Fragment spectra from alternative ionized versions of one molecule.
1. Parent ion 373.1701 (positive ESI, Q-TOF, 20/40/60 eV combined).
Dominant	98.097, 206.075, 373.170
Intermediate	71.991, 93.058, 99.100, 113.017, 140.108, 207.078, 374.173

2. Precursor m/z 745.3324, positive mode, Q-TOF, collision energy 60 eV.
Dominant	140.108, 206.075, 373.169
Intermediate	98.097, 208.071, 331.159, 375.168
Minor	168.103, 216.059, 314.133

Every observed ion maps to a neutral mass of 372.1628 from 373.1701 as [M+H]+; 372.1626 from 745.3324 as [2M+H]+.
formula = C19H24N4O2S
fragments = from the [2M+H]+ precursor, 373.169 C19H25N4O2S+, 331.159 C17H23N4OS+, 206.075 C10H12N3S+, 140.108 C8H14NO+, 98.097 C6H12N+
smiles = CC(=O)NC1(C(=O)Nc2ccc(Sc3nccn3C)cc2)CCCCC1
